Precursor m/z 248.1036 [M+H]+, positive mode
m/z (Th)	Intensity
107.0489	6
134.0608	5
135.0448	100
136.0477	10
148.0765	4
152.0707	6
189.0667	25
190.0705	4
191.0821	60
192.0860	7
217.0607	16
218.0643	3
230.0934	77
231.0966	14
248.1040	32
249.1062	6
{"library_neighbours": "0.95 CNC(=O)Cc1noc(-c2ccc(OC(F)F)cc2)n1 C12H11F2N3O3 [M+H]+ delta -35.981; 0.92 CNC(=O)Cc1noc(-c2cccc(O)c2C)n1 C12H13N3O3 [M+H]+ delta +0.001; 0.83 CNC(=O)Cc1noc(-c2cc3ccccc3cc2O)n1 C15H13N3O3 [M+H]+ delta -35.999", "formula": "C12H13N3O3", "precursor_ion": "C12H14N3O3+", "neutral_losses": "H2O (water) to 230.0934, CH5N (methylamine) to 217.0607", "groups": "amide, methoxy, benzene ring", "smiles": "CNC(=O)Cc1noc(-c2cccc(OC)c2)n1", "name": "2-[5-(3-methoxyphenyl)-1,2,4-oxadiazol-3-yl]-N-methylacetamide", "instrument": "Bruker timsTOF Pro 2", "collision_energy": "20 eV", "ccs": "153.7"}
